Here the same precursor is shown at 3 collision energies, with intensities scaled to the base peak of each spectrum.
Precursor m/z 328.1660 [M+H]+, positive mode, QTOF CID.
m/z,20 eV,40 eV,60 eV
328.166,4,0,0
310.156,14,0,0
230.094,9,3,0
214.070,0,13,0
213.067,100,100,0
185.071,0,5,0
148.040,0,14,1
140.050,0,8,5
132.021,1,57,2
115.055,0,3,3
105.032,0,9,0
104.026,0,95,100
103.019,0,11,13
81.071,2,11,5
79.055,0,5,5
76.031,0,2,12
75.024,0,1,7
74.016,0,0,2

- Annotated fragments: 310.156 C18H20N3O2+, 213.067 C12H9N2O2+, 103.019 C7H3O+, 81.071 C6H9+, 76.031 C6H4+
- Provide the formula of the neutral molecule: C18H21N3O3
- Any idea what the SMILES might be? O=C(NCC1(CO)CCC1)c1ccc(-c2nc(C3CC3)no2)cc1
